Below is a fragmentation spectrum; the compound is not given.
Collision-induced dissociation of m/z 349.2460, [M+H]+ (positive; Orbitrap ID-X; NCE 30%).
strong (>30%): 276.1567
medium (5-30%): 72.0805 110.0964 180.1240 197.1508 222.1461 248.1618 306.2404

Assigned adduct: [M+H]+. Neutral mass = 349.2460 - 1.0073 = 348.2387 Da.
For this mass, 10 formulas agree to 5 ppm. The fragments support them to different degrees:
C16H28N8O +0.3 ppm, 100%
C18H31F3N2O -0.4 ppm, 97%
C16H36N4S2 +1.7 ppm, 88%
C21H30F2N2 +2.9 ppm, 62%
C15H32N4O5 +4.2 ppm, 88%
The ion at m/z 180.1240 discriminates the candidates: C16H28N8O gives C8H14N5+, while C18H31F3N2O offers no subformula.
The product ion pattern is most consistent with C16H28N8O (mass error +0.3 ppm, RDBE 7).
Subformula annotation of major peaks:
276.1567 C12H18N7O+, loss of diethylamine (C4H11N)
248.1618 C11H18N7+, loss of C5H11NO
222.1461 C9H16N7+, loss of C7H13NO
197.1508 C8H17N6+, loss of C8H12N2O
72.0805 C4H10N+, loss of C12H19N7O
The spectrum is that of 2-{cyano[4-(ethylamino)-6-(isopropylamino)-1,3,5-triazin-2-yl]amino}-N,N-diethylpropanamide, C16H28N8O, SMILES c1(NCC)nc(NC(C)C)nc(N(C#N)C(C)C(=O)N(CC)CC)n1.
